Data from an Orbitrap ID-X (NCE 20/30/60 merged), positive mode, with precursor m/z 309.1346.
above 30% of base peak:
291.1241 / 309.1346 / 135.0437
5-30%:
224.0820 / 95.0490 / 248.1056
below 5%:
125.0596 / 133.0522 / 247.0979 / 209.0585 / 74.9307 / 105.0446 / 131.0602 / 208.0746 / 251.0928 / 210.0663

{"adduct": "[M+H]+", "neutral_mass": "308.1273", "precursor_ion": "C17H17N4O2+", "fragments": "291.1241 C17H15N4O+, 247.0979 C15H11N4+, 135.0437 C8H7O2+, 133.0522 C8H7NO+, 95.0490 C6H7O+", "neutral_losses": "H2O (water) to 291.1241", "diagnostic_ions": "135.0437 = methylenedioxybenzyl or methoxybenzoyl", "formula": "C17H16N4O2", "rdbe": "12", "groups": "amide; methoxy; benzene ring; pyridine", "smiles": "c1(NC(=O)c2ccc(OC)cc2)cccn2nc(C3CC3)nc12", "name": "N-{2-CYCLOPROPYL-[1,2,4]TRIAZOLO[1,5-A]PYRIDIN-8-YL}-4-METHOXYBENZAMIDE"}
